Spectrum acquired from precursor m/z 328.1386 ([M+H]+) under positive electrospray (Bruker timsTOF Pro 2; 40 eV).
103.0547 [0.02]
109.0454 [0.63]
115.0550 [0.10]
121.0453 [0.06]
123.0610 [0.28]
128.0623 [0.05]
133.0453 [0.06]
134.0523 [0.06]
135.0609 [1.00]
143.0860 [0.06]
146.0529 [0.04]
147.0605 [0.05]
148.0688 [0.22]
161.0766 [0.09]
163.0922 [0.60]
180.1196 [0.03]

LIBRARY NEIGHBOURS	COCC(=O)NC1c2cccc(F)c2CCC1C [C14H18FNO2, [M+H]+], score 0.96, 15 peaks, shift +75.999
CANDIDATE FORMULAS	C16H22FNO3S (+2.7 ppm), C13H20F3NO5 (+6.0 ppm), C11H25N3O4S2 (+8.2 ppm); 39 CHNOPSFCl formulas within 10 ppm
FORMULA	C16H22FNO3S
SMILES	CCCS(=O)(=O)CC(=O)N1CC(C)CC1c1ccccc1F
NAME	1-[2-(2-fluorophenyl)-4-methylpyrrolidin-1-yl]-2-(propane-1-sulfonyl)ethan-1-one
